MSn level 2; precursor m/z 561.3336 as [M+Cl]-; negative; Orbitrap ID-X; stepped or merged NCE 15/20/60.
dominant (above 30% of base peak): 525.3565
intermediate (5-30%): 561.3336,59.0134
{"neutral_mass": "526.3658", "formula": "C33H50O5", "precursor_ion": "C33H50ClO5-", "fragments": "525.3565 C33H49O5-, 59.0134 C2H3O2-", "neutral_losses": "ClH (hydrogen chloride) to 525.3565", "rdbe": "9", "groups": "carboxylic acid; ester; alcohol; steroid-type tetracycle", "name": "dehydropachymic acid", "smiles": "C=C(CCC(C(=O)O)C1C(O)CC2(C)C3=CCC4C(C)(CCC(OC(C)=O)C4(C)C)C3=CCC12C)C(C)C"}
